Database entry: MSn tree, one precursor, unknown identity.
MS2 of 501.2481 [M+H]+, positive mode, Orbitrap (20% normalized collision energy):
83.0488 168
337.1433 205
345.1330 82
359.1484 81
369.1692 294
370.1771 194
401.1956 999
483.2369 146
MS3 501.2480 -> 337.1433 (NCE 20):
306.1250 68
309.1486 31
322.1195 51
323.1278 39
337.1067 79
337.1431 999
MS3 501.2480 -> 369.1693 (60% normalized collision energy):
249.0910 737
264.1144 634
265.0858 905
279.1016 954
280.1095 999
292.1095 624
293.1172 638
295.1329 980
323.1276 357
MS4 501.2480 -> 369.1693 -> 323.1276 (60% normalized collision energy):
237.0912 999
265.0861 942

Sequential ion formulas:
C28H37O8+ -(C7H16O4)-> C21H21O4+
C28H37O8+ -(C6H12O3)-> C22H25O5+ -(C2H6O)-> C20H19O4+
formula	C28H36O8
class	Phenylpropanoids and polyketides > Tannins
np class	Shikimates and Phenylpropanoids > Lignans > Dibenzocyclooctadienes lignans
smiles	CC=C(C)C(=O)Oc1c(OC)c(OC)cc2c1-c1c(cc(OC)c(OC)c1OC)CC(C)(O)C(C)C2
main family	Schisandraceae
